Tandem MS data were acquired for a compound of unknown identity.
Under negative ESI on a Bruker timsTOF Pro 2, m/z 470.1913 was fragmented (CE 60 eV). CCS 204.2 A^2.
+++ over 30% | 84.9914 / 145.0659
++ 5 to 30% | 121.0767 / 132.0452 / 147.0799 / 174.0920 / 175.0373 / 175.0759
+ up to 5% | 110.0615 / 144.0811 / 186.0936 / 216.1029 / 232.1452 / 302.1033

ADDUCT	[M+HCOO]-
FORMULA	C21H26F3N3O3
GROUPS	amide; benzene ring; pyrazole; trifluoromethyl
SMILES	C1(NC(=O)CC(C)c2c(C)n[nH]c2C)(c2cccc(OC(F)(F)F)c2)CCOCC1
